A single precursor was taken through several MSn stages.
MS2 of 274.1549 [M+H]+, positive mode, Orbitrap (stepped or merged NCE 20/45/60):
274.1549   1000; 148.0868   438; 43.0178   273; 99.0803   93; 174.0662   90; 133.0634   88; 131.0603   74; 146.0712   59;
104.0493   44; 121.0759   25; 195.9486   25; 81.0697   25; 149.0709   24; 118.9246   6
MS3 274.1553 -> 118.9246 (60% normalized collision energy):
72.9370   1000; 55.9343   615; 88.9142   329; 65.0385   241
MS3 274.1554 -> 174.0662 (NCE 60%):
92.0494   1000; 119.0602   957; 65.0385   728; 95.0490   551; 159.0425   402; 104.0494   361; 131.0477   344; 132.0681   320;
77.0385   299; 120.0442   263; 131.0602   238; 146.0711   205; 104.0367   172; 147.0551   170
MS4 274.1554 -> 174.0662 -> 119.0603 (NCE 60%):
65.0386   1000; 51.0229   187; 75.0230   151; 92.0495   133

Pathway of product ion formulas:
C15H20N3O2+ -(C6H12O)-> C9H8N3O+ -(C2HNO)-> C7H7N2+
Formula	C15H19N3O2
Smiles	Cc1cc(NC(=O)C2OC(C)CC2C)cc2[nH]ncc12
